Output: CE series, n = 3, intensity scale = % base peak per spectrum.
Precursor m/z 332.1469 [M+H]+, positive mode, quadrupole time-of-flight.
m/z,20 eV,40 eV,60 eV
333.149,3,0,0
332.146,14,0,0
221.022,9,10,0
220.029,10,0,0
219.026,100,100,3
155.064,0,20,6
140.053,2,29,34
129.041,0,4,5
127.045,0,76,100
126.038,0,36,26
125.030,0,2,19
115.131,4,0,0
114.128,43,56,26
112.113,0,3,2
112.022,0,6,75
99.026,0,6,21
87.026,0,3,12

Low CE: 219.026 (C7H11N2O2S2+) most intense. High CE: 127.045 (C6H9NS+) most intense.
1. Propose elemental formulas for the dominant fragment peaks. 219.026 C7H11N2O2S2+; 155.064 C7H11N2S+; 140.053 C7H10NS+; 127.045 C6H9NS+; 126.038 C6H8NS+; 125.030 C6H7NS+; 114.128 C7H16N+; 112.022 C5H6NS+
2. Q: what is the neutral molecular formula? C14H25N3O2S2
3. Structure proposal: CCc1cnc(CCNS(=O)(=O)N2CC(C)CC(C)C2)s1
